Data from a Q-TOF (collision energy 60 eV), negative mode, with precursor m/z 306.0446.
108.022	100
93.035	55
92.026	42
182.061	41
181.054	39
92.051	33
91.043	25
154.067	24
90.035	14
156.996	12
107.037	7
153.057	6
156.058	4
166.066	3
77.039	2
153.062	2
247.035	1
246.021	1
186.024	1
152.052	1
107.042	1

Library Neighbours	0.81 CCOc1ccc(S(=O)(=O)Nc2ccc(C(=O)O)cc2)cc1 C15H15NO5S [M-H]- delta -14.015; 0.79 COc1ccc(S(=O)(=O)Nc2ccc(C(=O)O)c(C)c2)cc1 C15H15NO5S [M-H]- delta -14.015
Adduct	[M-H]-
Candidate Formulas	C8H12F3NO8 (+1.2 ppm), C14H13NO5S (+1.4 ppm), C11H11F2NO7 (+4.9 ppm), C10H6F5N5O (+8.6 ppm); 63 CHNOPSFCl formulas within 10 ppm
Formula	C14H13NO5S
Groups	carboxylic acid, methoxy, aniline nitrogen, sulfonamide, benzene ring
Smiles	COc1ccccc1S(=O)(=O)Nc1cccc(C(=O)O)c1
Name	3-(2-methoxybenzenesulfonamido)benzoic acid
